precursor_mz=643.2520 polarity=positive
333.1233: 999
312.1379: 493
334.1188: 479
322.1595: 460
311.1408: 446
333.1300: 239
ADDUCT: [2M+Na]+
NEUTRAL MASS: 310.1317
FORMULA: C18H18N2O3
INSTRUMENT: Bruker timsTOF Pro 2
COLLISION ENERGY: 40 eV
CCS: 245.2
